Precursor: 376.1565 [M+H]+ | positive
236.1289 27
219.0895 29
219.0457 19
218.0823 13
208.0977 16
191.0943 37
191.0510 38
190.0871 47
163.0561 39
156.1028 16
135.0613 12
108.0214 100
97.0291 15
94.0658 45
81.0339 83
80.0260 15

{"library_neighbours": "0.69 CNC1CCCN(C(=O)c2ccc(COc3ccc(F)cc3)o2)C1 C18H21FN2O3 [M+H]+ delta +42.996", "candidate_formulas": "C15H32Cl2NO3P (-1.2 ppm), C11H24F2N5O5P (+2.4 ppm), C20H22FNO5 (+2.7 ppm), C21H21N5S (-6.8 ppm); 90 CHNOPSFCl formulas within 10 ppm", "formula": "C20H22FNO5", "smiles": "CCOC(=O)C1CCCN(C(=O)c2ccc(COc3ccc(F)cc3)o2)C1", "name": "ethyl 1-{5-[(4-fluorophenoxy)methyl]furan-2-carbonyl}piperidine-3-carboxylate", "instrument": "Bruker timsTOF Pro 2", "collision_energy": "40 eV", "ccs": "186.6"}
